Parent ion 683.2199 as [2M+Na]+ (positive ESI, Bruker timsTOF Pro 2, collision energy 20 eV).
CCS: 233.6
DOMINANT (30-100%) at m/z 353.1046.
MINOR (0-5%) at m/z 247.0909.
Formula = C16H18N4O2S
